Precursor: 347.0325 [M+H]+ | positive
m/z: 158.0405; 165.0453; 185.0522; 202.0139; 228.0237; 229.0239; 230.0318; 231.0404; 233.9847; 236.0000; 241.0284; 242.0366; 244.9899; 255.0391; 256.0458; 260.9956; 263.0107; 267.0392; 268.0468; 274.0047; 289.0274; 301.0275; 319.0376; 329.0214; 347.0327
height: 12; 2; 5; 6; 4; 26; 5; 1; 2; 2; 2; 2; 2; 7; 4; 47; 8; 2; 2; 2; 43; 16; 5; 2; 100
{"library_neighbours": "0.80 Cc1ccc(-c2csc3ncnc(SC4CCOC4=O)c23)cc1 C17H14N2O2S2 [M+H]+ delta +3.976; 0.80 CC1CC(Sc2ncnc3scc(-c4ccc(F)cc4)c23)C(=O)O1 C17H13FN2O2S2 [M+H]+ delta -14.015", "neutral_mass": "346.0246", "candidate_formulas": "C16H11FN2O2S2 (+1.8 ppm), C10H16ClO9P (+9.2 ppm), C13H7FN6O3S (-9.3 ppm), C12H7FN8S2 (+9.6 ppm); 139 CHNOPSFCl formulas within 10 ppm", "formula": "C16H11FN2O2S2", "fragments": "319.0376 C15H12FN2OS2+; 301.0275 C15H10FN2S2+; 289.0274 C14H10FN2S2+; 263.0107 C12H8FN2S2+; 260.9956 C12H6FN2S2+; 229.0239 C12H6FN2S+", "smiles": "O=C1OCCC1Sc1ncnc2scc(-c3ccc(F)cc3)c12", "instrument": "Bruker timsTOF Pro 2", "collision_energy": "20/40/60 eV combined", "ccs": "171.0"}
